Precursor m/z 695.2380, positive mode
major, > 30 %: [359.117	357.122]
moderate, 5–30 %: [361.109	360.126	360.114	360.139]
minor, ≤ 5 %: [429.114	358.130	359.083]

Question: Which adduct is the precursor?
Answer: [2M+Na]+
Question: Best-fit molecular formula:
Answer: C15H20N4O3S
Question: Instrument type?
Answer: Bruker timsTOF Pro 2
Question: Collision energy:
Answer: 20 eV
Question: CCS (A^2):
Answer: 247.8
